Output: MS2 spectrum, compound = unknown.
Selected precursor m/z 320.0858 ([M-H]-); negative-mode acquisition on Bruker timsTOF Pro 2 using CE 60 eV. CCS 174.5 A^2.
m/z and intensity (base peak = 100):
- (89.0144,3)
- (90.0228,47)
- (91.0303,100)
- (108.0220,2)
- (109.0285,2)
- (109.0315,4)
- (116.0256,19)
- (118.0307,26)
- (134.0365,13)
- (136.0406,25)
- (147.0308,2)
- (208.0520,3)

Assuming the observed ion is [M-H]-, M is 320.0858 + 1.0073 = 321.0931 Da.
Formula: C15H13F2N3O3, +1.8 ppm, RDBE 10 (one of 62 candidates at 10 ppm).
With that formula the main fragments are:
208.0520 C12H6N3O-, loss of C3H6F2O2
134.0365 C6H4N3O-, loss of C9H8F2O2
116.0256 C6H2N3-, loss of C9H10F2O3
91.0303 C5H3N2-, loss of C10H9F2NO3
90.0228 C5H2N2-, loss of C10H10F2NO3
Each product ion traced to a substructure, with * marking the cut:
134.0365 *NC(=O)c1cc(C#N)c[nH]1
91.0303 *c1cc(C#N)c[nH]1
90.0228 *c1cc(C#N)c[nH]1
Taken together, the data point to c1c(C#N)c[nH]c1C(=O)NCc1cccc(OC)c1OC(F)F (C15H13F2N3O3).
